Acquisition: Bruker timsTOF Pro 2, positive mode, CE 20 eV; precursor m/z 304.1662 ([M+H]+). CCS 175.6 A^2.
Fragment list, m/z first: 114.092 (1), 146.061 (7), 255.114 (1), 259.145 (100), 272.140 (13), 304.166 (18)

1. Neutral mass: 303.1583
2. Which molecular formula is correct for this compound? C16H21N3O3
3. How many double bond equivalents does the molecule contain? 8
4. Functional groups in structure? amide, methoxy, tertiary amine, nitrile, benzene ring, pyrrolidine
5. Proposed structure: COCC1(C(N)=O)CCCN1Cc1ccc(C#N)c(OC)c1
